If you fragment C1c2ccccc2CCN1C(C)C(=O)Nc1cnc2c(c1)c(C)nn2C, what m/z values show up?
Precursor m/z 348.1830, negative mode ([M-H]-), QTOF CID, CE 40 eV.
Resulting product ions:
105.0332	53
120.0561	110
146.0599	299
161.0835	999
200.0701	37
215.0946	355
